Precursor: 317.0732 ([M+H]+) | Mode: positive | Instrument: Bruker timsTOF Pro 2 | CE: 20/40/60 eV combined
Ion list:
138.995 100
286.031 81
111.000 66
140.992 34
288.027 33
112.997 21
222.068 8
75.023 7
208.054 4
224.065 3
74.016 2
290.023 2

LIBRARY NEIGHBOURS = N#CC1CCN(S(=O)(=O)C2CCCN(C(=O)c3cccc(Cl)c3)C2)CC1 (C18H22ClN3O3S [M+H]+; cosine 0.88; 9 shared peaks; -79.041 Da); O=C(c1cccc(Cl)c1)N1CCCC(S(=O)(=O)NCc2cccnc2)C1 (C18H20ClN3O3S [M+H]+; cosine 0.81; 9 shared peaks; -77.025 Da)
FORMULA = C13H17ClN2O3S
FRAGMENTS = 286.031 C12H13ClNO3S+, 222.068 C12H13ClNO+, 138.995 C7H4ClO+, 111.000 C6H4Cl+, 75.023 C6H3+
SMILES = CNS(=O)(=O)CC1CCCN1C(=O)c1cccc(Cl)c1
